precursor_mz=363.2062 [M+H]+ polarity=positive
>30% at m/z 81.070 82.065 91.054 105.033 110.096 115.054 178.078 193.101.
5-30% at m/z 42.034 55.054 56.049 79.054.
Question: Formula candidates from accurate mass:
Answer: C23H26N2O2 (-1.4 ppm), C16H26N8S (-3.3 ppm), C18H29F3N2S (-4.0 ppm), C11H29F2N6O3P (-4.9 ppm); 21 CHNOPSFCl formulas within 5 ppm
Question: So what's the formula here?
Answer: C23H26N2O2
Question: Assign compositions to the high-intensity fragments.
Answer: 193.101 C15H13+, 178.078 C14H10+, 115.054 C9H7+, 110.096 C7H12N+, 82.065 C5H8N+
Question: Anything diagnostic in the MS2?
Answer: 91.054 = benzyl/tropylium
Question: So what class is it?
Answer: Organoheterocyclic compounds > Tetrahydroisoquinolines > 1-phenyltetrahydroisoquinolines
Question: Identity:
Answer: Solifenacin
Question: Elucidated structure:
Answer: O=C(OC1CN2CCC1CC2)N1CCc2ccccc2C1c1ccccc1
Question: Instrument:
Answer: Orbitrap ID-X
Question: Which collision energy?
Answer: 60% (normalized)
